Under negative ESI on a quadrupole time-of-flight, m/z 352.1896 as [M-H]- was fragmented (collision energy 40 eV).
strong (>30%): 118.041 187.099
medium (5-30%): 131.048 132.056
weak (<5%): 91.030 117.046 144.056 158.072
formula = C18H23N7O
groups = nitrile, urea, pyridine, piperazine, pyrazole
smiles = CC(C)Cn1cc(NC(=O)N2CCN(c3ccc(C#N)cn3)CC2)cn1
name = 4-(5-cyanopyridin-2-yl)-N-[1-(2-methylpropyl)-1H-pyrazol-4-yl]piperazine-1-carboxamide
